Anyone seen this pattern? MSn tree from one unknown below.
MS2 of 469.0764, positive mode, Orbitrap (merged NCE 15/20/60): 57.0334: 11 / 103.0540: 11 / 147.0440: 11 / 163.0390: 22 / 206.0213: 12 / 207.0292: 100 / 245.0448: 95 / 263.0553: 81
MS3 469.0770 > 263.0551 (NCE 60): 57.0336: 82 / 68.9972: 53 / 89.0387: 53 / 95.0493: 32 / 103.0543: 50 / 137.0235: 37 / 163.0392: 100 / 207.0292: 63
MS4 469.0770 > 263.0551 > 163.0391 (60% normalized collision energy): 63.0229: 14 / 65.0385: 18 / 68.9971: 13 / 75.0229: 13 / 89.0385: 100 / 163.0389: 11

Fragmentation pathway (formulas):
C23H17O11+ -(C10H6O5)-> C13H11O6+ -(C4H4O3)-> C9H7O3+
- Adduct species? [M+H]+
- Which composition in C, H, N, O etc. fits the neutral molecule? C23H16O11
- Give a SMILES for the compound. O=C(O)c1cc(=O)c2c(OCC(O)COc3cccc4oc(C(=O)O)cc(=O)c34)cccc2o1
- Known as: cromolyn
